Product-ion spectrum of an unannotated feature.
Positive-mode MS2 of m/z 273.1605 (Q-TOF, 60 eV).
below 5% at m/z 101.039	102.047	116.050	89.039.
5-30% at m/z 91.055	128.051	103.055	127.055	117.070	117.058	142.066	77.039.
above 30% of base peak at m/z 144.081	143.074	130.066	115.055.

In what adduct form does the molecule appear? [M+H]+. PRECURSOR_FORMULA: C16H21N2O2+. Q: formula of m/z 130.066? C9H8N+. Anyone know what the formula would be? C16H20N2O2. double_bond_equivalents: 8. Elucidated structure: Cc1cc2ccccc2n1CC(=O)N1CCOC(C)C1.
